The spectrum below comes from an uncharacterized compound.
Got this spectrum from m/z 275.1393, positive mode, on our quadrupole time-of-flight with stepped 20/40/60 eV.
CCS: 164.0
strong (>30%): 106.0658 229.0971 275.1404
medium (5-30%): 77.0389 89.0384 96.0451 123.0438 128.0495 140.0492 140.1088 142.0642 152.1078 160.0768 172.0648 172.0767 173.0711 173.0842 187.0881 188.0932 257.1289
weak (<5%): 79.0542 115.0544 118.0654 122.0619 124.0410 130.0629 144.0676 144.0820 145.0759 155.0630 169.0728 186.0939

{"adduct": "[M+H]+", "neutral_mass": "274.1317", "precursor_ion": "C15H19N2O3+", "neutral_losses": "H2O (water) to 257.1289, C2H6O (ethanol) to 229.0971", "formula": "C15H18N2O3", "groups": "amide, benzene ring", "smiles": "CCOCc1ccc(NC(=O)Cc2cc(C)on2)cc1"}
